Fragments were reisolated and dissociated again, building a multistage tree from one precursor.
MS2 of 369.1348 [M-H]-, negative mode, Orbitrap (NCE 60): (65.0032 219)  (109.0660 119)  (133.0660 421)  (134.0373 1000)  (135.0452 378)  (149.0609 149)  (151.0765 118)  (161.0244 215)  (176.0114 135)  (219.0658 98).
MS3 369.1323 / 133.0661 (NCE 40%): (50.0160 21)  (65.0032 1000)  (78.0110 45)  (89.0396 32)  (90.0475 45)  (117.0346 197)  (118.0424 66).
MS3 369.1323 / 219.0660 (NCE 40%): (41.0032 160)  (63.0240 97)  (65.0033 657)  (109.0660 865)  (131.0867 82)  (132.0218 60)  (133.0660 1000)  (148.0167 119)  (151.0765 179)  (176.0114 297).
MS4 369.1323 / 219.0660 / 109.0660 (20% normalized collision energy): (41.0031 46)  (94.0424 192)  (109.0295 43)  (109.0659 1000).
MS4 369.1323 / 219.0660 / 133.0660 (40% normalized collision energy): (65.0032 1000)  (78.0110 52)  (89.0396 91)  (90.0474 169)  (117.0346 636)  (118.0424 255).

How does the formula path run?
C21H21O6-, minus C12H12O5 gives C9H9O-
C21H21O6-, minus C9H10O2 gives C12H11O4-, minus C5H2O3 gives C7H9O-
C21H21O6-, minus C9H10O2 gives C12H11O4-, minus C3H2O3 gives C9H9O-
Question: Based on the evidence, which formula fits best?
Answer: C21H22O6
Question: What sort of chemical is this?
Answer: Flavonoids / Flavans
Question: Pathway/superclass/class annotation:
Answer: Shikimates and Phenylpropanoids; Flavonoids
Question: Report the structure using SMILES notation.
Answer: COc1cc(C2CC(=O)c3c(cc(O)c(CC=C(C)C)c3O)O2)ccc1O
Question: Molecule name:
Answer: 5,7-dihydroxy-2-(4-hydroxy-3-methoxyphenyl)-6-(3-methylbut-2-enyl)-2,3-dihydrochromen-4-one
